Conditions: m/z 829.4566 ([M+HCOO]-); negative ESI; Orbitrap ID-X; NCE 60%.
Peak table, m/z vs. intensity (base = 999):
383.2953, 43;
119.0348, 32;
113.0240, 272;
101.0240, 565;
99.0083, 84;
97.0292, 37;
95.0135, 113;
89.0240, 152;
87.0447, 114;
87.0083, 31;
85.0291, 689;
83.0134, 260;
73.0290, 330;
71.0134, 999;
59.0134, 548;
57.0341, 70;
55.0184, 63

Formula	C41H68O14
Smiles	CC(C)(O)C1CCC(C)(C2C(O)CC3(C)C4CC(O)C5C(C)(C)C(OC6OCC(O)C(O)C6OC6OC(CO)C(O)C(O)C6O)CCC56CC46CCC23C)O1
Name	Astragaloside III
Reported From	Astragalus mongholicus, Astragalus membranaceus and others
